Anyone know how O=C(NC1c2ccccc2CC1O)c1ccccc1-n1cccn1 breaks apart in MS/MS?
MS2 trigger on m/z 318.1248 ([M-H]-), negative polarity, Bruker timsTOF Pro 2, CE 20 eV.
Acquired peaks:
67.0288	47
116.0499	120
118.0637	29
118.0678	29
130.0654	74
146.0615	168
148.0759	215
156.0461	150
170.0479	192
171.0556	199
174.0565	428
186.0670	55
300.1147	400
318.1252	999
